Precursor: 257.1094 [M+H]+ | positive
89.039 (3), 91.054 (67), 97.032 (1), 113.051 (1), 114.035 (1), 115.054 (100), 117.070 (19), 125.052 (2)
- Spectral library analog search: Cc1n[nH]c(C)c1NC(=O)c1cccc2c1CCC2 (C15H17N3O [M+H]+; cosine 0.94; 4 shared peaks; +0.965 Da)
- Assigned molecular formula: C15H13FN2O
- Which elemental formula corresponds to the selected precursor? C15H14FN2O+
- RDB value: 10
- Structure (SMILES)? O=C(Nc1ccncc1F)C1(c2ccccc2)CC1
- Instrument: Bruker timsTOF Pro 2
- Energy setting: 60 eV
- CCS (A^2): 159.4
